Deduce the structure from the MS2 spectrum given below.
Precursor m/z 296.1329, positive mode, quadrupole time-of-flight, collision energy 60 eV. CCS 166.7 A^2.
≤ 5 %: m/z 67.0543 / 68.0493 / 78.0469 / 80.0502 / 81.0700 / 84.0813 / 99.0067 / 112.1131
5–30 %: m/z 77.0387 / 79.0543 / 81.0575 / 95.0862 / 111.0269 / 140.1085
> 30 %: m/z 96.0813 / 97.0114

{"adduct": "[M+H]+", "formula": "C15H21NO3S", "smiles": "O=C(O)CCC1CCCN(C(=O)CCc2ccsc2)C1"}
